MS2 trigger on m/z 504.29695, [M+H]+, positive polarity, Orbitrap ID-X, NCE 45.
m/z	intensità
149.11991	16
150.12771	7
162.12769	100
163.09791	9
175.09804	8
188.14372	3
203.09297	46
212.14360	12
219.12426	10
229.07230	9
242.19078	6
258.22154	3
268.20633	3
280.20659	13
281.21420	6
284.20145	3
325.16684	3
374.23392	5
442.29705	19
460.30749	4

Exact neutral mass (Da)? 503.2896. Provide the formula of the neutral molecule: C29H37N5O3. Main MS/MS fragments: 442.29705 C28H36N5+, 280.20659 C20H26N+, 229.07230 C11H9N4O2+, 219.12426 C11H15N4O+, 212.14360 C15H18N+, 203.09297 C10H11N4O+, 162.12769 C11H16N+, 149.11991 C10H15N+. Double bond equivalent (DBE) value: 14.
